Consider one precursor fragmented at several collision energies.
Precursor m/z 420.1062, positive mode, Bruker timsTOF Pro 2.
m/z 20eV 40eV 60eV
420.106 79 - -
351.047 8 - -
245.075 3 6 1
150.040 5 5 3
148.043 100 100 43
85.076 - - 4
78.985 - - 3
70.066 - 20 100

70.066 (C4H8N+) becomes the base peak at high energy, while 148.043 (C5H10NO2S+) holds that role at low energy.
1. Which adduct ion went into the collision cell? [M+H]+
2. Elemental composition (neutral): C16H22FN3O5S2
3. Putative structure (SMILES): C1CN(S(=O)(=O)c2ccccc2F)CCN1C(=O)C1CCCN1S(C)(=O)=O
